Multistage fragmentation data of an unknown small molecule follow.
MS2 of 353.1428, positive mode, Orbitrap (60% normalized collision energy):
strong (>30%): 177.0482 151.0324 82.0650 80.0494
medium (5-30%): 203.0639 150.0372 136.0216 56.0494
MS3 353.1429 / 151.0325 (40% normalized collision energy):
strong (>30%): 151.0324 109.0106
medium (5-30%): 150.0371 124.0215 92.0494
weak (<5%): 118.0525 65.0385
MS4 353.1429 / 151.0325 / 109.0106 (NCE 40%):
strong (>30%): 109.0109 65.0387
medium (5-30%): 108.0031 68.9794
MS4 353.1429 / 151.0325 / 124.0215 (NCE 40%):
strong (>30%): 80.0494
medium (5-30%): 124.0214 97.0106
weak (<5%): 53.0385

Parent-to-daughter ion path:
C19H21N4OS+, minus C12H14N2O gives C7H7N2S+, minus CH2N2 gives C6H5S+
C19H21N4OS+, minus C12H14N2O gives C7H7N2S+, minus CHN gives C6H6NS+
{"adduct": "[M+H]+", "formula": "C19H20N4OS", "smiles": "O=C(CN1CCN(c2nc3ccccc3s2)CC1)Nc1ccccc1"}
